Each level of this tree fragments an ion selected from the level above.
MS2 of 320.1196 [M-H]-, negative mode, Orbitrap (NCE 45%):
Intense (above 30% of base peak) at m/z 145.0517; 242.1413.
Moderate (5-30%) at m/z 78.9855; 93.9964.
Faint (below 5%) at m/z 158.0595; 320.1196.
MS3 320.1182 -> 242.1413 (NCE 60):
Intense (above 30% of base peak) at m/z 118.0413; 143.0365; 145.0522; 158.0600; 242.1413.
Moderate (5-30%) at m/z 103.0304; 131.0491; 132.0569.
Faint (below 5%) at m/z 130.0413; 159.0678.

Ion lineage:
C14H18N5O2S- -(CH2O2S)-> C13H16N5-
{"formula": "C14H19N5O2S", "smiles": "CS(=O)(=O)N1CCC(CNc2ncnc3cnccc23)CC1"}
